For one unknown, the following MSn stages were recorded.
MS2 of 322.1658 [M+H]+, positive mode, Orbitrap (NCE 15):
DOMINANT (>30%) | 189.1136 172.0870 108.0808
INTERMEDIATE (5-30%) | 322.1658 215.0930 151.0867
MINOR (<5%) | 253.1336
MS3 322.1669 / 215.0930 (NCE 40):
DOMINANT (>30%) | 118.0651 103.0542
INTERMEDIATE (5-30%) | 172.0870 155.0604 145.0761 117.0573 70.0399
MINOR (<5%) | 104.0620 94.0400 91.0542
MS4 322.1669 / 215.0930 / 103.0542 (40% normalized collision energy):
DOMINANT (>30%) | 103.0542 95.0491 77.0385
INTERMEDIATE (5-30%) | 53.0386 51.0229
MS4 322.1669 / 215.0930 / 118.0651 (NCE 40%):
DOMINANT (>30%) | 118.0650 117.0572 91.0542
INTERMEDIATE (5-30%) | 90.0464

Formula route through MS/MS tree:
C18H20N5O+, minus C7H9N gives C11H11N4O+, minus C3H4N4O gives C8H7+
C18H20N5O+, minus C7H9N gives C11H11N4O+, minus C3H3N3O gives C8H8N+
1. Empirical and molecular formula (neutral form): C18H19N5O
2. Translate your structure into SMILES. n1ccnn1CC(NC(=O)Nc1cccc(C)c1)c1ccccc1
